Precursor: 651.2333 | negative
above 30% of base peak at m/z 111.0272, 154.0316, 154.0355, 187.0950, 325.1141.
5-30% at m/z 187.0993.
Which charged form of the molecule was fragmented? [2M-H]-
Proposed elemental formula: C17H18N4OS
Which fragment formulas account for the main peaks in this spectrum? 325.1141 C17H17N4OS-, 187.0993 C10H11N4-, 154.0316 C7H8NOS-, 111.0272 C6H7S-
What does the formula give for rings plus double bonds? 11
Which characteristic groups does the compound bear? amide, benzene ring, thiophene
Give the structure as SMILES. Cc1nc(C(NC(=O)CCc2ccsc2)c2ccccc2)n[nH]1
Which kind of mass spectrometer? Bruker timsTOF Pro 2
Collision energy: 60 eV
CCS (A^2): 252.5
